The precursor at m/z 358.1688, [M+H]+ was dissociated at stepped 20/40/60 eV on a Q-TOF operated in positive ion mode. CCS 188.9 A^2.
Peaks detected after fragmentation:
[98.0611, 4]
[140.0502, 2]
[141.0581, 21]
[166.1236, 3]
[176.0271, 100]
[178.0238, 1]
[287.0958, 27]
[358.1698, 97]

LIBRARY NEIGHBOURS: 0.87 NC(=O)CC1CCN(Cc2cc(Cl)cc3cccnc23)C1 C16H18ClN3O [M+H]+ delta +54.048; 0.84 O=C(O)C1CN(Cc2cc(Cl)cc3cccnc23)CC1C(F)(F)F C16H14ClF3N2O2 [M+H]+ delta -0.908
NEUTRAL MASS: 357.1608
FORMULA: C20H24ClN3O
FRAGMENTS: 287.0958 C16H16ClN2O+, 176.0271 C10H7ClN+, 141.0581 C10H7N+, 98.0611 C5H8NO+
SMILES: O=C(C1CCC(NCc2cc(Cl)cc3cccnc23)C1)N1CCCC1
